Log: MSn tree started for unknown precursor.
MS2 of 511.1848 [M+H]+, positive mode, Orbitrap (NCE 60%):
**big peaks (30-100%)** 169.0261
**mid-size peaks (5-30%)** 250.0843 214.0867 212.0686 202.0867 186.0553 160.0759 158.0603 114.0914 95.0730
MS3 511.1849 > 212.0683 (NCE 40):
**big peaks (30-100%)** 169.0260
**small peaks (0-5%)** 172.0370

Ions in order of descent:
C28H26F3N2O4+ -(C17H17NO4)-> C11H9F3N+
- Composition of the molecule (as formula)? C28H25F3N2O4
- Can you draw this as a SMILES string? O=C(O)C1CN(CC#Cc2cc(F)cc(F)c2F)CCC1CCC(=O)c1ccnc2ccc(OC)cc12
